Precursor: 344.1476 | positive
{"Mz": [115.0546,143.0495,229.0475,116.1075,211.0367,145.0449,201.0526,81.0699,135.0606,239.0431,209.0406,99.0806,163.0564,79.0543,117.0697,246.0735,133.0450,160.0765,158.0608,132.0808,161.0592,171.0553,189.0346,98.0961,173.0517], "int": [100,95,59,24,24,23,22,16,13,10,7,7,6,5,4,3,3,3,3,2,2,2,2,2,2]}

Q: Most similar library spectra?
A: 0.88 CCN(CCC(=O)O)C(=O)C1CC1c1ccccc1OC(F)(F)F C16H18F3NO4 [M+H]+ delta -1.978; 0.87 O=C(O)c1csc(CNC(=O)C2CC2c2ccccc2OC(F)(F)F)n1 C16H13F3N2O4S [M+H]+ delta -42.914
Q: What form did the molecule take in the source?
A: [M+H]+
Q: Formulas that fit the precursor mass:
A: C17H20F3NO3 (+2.3 ppm), C11H21F3N5O2P (+5.3 ppm), C16H22FNO6 (-8.1 ppm), C12H19ClFN9 (-9.5 ppm); 54 CHNOPSFCl formulas within 10 ppm
Q: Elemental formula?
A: C17H20F3NO3
Q: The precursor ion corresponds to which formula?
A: C17H21F3NO3+
Q: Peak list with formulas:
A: 229.0475 C11H8F3O2+, 143.0495 C10H7O+, 115.0546 C9H7+
Q: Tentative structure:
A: O=C(NCC1CCCCO1)C1CC1c1ccccc1OC(F)(F)F
Q: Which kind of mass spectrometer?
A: Bruker timsTOF Pro 2
Q: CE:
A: 40 eV
Q: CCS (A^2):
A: 171.8
